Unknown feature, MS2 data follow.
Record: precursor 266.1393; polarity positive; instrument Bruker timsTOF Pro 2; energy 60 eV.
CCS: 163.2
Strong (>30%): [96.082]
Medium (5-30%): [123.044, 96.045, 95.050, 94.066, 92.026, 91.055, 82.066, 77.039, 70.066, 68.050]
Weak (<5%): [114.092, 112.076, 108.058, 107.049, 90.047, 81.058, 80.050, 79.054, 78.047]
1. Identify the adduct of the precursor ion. [M+H]+
2. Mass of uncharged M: 265.1314
3. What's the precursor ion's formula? C14H20NO4+
4. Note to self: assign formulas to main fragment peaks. 96.082 C6H10N+, 77.039 C6H5+, 70.066 C4H8N+
5. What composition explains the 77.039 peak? C6H5+
6. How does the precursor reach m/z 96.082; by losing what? C8H10O4
7. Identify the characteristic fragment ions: 77.039 = phenyl; 70.066 = pyrrolinium (proline/pyrrolidine immonium)
8. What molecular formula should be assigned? C14H19NO4
9. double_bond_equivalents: 6
10. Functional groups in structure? carboxylic acid, methoxy, tertiary amine, benzene ring, pyrrolidine
11. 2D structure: COc1ccc(OCCN2CCCC2C(=O)O)cc1
